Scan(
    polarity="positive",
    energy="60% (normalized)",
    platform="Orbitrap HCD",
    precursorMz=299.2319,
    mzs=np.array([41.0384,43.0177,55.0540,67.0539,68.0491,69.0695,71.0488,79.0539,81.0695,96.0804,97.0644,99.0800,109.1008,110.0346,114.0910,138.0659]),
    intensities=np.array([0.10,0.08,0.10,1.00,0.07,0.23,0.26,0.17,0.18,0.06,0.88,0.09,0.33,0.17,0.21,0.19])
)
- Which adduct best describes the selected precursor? [M+H]+
- What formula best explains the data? C16H30N2O3
- how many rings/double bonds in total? 3
- Structure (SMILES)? CCC1(CC)C(NC(=O)C(N)C2CCOCC2)CC1OC
